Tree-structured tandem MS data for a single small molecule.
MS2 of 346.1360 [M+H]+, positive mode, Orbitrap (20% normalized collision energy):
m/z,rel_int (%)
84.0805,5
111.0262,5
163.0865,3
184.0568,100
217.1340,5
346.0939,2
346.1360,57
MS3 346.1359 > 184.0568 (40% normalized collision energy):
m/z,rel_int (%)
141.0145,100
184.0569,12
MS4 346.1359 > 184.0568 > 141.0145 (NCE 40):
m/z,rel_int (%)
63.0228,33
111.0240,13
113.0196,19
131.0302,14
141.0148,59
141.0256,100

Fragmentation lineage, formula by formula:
C18H18F2N3O2+ -(C9H10N2O)-> C9H8F2NO+ -(C2H5N)-> C7H3F2O+
1. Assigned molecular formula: C18H17F2N3O2
2. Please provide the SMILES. Cc1nn(CCNC(=O)c2c(F)cccc2F)c(C)c1-c1ccco1
